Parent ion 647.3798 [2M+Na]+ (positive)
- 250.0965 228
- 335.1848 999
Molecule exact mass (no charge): 312.1950. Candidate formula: C18H24N4O. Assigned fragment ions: 335.1848 C18H24N4NaO+; 250.0965 C15H12N3O+. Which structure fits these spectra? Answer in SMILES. CN(C(=O)NC(Cc1nccn1C)c1ccccc1)C1CCC1. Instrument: Bruker timsTOF Pro 2. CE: 20/40/60 eV combined. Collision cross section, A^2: 259.6.
